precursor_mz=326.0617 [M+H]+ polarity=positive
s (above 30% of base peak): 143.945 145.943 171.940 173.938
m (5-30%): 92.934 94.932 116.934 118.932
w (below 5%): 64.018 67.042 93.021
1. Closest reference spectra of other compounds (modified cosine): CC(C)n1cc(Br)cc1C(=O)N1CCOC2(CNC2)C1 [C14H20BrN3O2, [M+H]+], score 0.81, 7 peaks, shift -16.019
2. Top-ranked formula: C12H16BrN5O
3. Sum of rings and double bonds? 7
4. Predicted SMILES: CCc1n[nH]c(NC(=O)c2cc(Br)cn2C(C)C)n1
5. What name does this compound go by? 4-bromo-N-(3-ethyl-1H-1,2,4-triazol-5-yl)-1-(propan-2-yl)-1H-pyrrole-2-carboxamide
6. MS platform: Bruker timsTOF Pro 2
7. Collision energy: 60 eV
8. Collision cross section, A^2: 171.7
